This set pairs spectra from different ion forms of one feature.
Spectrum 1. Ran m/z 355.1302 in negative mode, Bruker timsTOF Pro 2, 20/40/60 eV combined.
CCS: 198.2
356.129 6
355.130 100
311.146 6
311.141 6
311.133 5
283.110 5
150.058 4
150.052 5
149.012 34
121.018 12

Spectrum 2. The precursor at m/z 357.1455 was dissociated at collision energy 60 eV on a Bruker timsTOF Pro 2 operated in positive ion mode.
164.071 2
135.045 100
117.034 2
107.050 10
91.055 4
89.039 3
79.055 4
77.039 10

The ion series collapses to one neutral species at 356.1375 from 355.1302 as [M-H]-, 356.1382 from 357.1455 as [M+H]+.
{"formula": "C19H20N2O5", "fragments": "from the [M+H]+ precursor, 135.045 C8H7O2+; 107.050 C7H7O+; 91.055 C7H7+; 79.055 C6H7+; 77.039 C6H5+", "smiles": "CN(CC(=O)Nc1ccc2c(c1)OCCO2)Cc1cccc(C(=O)O)c1"}
